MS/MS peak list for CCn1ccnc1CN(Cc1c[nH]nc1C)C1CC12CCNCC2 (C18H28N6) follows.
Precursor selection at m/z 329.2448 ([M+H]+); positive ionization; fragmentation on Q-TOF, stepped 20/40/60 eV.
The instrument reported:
81.0453: 21 "C4H5N2+"
95.0607: 22 "C5H7N2+"
97.0764: 5 "C5H9N2+"
108.0808: 3 "C7H10N+"
109.0762: 100 "C6H9N2+"
110.0967: 10 "C7H12N+"
126.1023: 7 "C6H12N3+"
139.1231: 3 "C8H15N2+"
144.0807: 3
169.1336: 3
203.1291: 2 "C11H15N4+"
218.1653: 3 "C13H20N3+"
235.1922: 81 "C13H23N4+"
329.2453: 14 "C18H29N6+"
Collision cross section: 275.6
